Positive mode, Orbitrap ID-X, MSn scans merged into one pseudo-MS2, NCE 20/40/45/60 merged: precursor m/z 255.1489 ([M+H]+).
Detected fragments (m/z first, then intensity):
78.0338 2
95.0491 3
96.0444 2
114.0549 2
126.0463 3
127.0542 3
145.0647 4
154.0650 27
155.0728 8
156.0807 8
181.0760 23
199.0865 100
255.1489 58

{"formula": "C16H18N2O", "smiles": "c1(-c2ccncc2)cccc(C(=O)NC(C)(C)C)c1"}
